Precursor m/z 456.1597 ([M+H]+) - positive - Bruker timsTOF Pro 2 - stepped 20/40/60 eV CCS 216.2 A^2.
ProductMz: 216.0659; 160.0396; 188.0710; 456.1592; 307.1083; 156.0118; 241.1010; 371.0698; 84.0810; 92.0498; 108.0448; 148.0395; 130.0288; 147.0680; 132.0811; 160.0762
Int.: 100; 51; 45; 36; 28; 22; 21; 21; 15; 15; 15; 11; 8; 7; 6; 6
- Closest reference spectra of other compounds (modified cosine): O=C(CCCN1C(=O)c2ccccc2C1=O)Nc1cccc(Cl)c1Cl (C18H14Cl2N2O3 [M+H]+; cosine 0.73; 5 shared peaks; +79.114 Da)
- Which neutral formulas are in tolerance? C23H25N3O5S (+2.0 ppm), C26H30ClNS2 (+3.5 ppm), C16H33F3NO4PS2 (-3.6 ppm), C26H19F2N5O (-7.3 ppm); 249 CHNOPSFCl formulas within 10 ppm
- From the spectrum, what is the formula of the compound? C23H25N3O5S
- Assign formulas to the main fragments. 371.0698 C18H15N2O5S+, 307.1083 C18H15N2O3+, 216.0659 C12H10NO3+, 188.0710 C11H10NO2+, 160.0396 C9H6NO2+, 156.0118 C6H6NO2S+, 92.0498 C6H6N+, 84.0810 C5H10N+
- Elucidated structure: O=C(CCCN1C(=O)c2ccccc2C1=O)Nc1ccc(S(=O)(=O)N2CCCCC2)cc1
